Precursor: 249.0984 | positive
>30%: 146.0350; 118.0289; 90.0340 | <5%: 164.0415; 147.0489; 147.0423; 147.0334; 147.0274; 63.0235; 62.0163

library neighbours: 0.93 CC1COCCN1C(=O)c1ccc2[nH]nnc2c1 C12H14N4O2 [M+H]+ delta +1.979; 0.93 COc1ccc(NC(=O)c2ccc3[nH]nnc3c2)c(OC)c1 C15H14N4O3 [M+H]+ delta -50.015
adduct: [M+H]+
formula: C11H12N4O3
smiles: O=C(O)CCCNC(=O)c1ccc2[nH]nnc2c1
name: 4-[(1H-1,2,3-benzotriazol-5-yl)formamido]butanoic acid
instrument: Bruker timsTOF Pro 2
collision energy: 40 eV
ccs: 155.9
